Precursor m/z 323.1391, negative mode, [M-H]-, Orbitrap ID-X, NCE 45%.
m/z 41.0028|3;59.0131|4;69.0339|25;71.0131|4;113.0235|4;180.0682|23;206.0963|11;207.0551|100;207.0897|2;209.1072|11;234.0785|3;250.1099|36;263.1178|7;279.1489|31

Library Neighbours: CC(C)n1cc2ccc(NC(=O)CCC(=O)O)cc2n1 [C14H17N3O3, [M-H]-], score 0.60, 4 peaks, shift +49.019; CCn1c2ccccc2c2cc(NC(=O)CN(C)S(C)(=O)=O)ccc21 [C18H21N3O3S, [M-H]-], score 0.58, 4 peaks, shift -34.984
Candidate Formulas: C14H20F4N2O2 (+0.9 ppm), C11H24N4O5S (-1.1 ppm), C19H23ClF2 (+2.3 ppm), C19H20N2O3 (-3.1 ppm); 21 CHNOPSFCl formulas within 5 ppm
Formula: C19H20N2O3
Precursor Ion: C19H19N2O3-
Diagnostic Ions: 59.0131 = acetate or sugar cross-ring ion
Smiles: CCn1c2ccccc2c2cc(NC(=O)CCCC(=O)O)ccc21
